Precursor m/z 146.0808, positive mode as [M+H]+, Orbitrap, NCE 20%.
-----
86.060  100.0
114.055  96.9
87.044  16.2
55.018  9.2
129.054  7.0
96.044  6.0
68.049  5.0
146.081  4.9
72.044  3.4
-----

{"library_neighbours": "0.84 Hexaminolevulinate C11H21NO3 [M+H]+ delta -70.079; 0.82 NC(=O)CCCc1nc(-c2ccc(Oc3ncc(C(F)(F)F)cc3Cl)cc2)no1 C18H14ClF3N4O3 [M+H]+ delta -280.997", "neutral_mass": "145.0739", "candidate_formulas": "C6H11NO3 (-2.5 ppm)", "formula": "C6H11NO3", "rdbe": "2", "smiles": "COC(=O)CCC(=O)CN", "name": "Methyl aminolevulinate"}
